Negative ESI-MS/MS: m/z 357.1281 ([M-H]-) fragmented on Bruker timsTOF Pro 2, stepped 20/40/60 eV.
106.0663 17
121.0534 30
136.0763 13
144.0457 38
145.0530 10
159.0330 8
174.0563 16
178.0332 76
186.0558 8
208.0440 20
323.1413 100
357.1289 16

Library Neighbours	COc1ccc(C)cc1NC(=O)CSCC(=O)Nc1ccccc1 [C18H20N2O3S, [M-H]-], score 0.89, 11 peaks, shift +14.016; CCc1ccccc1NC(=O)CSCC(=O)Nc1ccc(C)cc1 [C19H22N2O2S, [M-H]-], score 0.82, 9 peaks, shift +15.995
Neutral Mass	358.1351
Formula	C19H22N2O3S
Groups	amide; methoxy; thioether; benzene ring
Name	N-(2-methoxy-5-methylphenyl)-2-({[(4-methylphenyl)carbamoyl]methyl}sulfanyl)acetamide
Smiles	COc1ccc(C)cc1NC(=O)CSCC(=O)Nc1ccc(C)cc1
